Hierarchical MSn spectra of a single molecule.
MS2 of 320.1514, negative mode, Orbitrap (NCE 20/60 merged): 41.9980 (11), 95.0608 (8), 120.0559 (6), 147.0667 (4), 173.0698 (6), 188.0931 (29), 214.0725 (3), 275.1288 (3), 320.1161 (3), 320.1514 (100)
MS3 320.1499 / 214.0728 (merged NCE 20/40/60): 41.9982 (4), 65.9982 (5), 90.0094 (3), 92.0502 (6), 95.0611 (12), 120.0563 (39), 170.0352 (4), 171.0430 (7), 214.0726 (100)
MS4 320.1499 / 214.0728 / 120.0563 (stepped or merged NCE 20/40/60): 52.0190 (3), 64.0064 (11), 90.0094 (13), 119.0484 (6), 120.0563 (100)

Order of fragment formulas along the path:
C18H18N5O-, minus C8H10 gives C10H8N5O-
ADDUCT	[M-H]-
FORMULA	C18H19N5O
SMILES	c1(-n2nc(C)cc2C)ncc(NC(=O)c2cc(C)ccc2C)cn1
